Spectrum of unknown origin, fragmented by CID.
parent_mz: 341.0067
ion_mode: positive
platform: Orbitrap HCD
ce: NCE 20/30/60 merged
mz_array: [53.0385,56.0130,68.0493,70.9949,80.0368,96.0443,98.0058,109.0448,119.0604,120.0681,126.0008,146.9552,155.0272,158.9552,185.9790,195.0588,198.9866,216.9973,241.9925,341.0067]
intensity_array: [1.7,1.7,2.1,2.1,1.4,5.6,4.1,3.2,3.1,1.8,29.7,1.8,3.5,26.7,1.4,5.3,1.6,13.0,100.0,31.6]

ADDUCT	[M+H]+
FORMULA	C12H13BrN4OS
GROUPS	amide; pyrazole; thiazole; aryl bromide
SMILES	Cc1ncsc1C(=O)N1CC(Cn2cc(Br)cn2)C1
